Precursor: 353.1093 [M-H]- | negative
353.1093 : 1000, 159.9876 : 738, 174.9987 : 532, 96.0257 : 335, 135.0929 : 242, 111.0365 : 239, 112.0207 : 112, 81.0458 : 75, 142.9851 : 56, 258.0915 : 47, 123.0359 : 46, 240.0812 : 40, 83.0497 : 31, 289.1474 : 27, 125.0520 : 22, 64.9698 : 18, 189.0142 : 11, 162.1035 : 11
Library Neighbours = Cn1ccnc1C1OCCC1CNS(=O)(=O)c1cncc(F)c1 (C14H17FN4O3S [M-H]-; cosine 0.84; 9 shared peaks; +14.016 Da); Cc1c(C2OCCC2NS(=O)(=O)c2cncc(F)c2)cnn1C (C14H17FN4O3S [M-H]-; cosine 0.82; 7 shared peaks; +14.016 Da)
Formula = C15H19FN4O3S
Smiles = Cn1nccc1C1OCCCC1CNS(=O)(=O)c1cncc(F)c1
Instrument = Bruker timsTOF Pro 2
Collision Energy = 40 eV
Ccs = 178.2
